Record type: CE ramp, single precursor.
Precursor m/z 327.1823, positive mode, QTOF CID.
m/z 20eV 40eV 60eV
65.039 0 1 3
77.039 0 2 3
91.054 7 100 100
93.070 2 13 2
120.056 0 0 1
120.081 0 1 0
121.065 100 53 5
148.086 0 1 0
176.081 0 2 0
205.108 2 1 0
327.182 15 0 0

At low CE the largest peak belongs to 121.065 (C8H9O+); by high CE, 91.054 (C7H7+) is largest.
{"adduct": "[M+H]+", "formula": "C18H22N4O2", "smiles": "COc1ccccc1CN(C)C(=O)c1ccc(N2CCCC2)nn1", "name": "N-[(2-methoxyphenyl)methyl]-N-methyl-6-(pyrrolidin-1-yl)pyridazine-3-carboxamide"}
